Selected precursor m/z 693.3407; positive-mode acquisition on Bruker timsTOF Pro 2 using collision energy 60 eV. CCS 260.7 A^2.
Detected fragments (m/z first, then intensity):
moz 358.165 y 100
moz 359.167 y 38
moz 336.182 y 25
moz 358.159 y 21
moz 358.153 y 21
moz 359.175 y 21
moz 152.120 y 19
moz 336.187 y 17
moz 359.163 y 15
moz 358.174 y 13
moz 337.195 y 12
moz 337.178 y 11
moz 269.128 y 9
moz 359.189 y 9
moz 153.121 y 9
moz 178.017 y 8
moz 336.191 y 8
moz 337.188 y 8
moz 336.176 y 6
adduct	[2M+Na]+
formula	C19H21N5O
smiles	O=C(Cc1ccc(-n2cccn2)cc1)Nc1cc(C2CCCC2)[nH]n1
